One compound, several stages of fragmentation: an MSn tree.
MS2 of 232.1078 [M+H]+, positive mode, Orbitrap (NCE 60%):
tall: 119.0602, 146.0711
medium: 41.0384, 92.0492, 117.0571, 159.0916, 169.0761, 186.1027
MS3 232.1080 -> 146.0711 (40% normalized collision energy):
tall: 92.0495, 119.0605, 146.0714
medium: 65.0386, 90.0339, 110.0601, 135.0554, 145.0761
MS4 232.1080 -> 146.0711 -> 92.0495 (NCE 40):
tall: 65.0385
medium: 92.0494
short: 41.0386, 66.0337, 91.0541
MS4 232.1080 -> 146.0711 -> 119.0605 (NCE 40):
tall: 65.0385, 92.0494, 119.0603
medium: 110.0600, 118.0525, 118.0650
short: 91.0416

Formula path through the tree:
C12H14N3O2+ -(C4H6O2)-> C8H8N3+ -(C2H2N2)-> C6H6N+
C12H14N3O2+ -(C4H6O2)-> C8H8N3+ -(CHN)-> C7H7N2+
Which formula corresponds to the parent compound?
C12H13N3O2
Best-matching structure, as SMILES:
Cc1cnc2c(c1)c(C1CC1)nn2CC(=O)O
